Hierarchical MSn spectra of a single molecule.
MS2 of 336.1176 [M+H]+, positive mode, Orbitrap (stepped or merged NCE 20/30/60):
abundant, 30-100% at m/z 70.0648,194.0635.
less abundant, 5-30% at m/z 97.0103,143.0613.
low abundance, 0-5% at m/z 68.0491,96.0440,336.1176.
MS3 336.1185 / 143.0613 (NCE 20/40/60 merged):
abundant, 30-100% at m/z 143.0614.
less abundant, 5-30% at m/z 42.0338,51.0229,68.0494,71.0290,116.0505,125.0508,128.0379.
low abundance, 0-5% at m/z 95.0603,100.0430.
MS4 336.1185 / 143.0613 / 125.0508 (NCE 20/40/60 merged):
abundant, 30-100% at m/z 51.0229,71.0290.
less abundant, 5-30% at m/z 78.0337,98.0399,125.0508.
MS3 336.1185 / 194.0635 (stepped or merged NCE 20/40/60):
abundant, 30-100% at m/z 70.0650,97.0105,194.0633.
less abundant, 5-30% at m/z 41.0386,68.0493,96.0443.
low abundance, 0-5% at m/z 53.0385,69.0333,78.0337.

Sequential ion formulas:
C16H19FN3O2S+, minus C10H11NOS gives C6H8FN2O+, minus H2O gives C6H6FN2+
C16H19FN3O2S+, minus C6H7FN2O gives C10H12NOS+
Which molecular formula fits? C16H18FN3O2S
Structure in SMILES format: CCc1ncnc(OC2CCN(C(=O)Cc3ccsc3)C2)c1F
